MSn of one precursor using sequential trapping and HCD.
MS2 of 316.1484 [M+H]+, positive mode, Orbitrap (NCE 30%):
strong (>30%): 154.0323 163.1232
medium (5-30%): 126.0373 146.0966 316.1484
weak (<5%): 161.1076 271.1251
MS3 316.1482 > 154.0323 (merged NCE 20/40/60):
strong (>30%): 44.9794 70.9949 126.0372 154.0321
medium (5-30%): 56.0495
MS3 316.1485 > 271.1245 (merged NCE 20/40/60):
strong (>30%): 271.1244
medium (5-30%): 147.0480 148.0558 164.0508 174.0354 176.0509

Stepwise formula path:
C17H22N3OS+ -(C10H14N2)-> C7H8NOS+
C17H22N3OS+ -(CH3NO)-> C16H19N2S+
1. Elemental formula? C17H21N3OS
2. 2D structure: CCc1nc(CC(=O)N2CCC(c3ccccn3)CC2)cs1
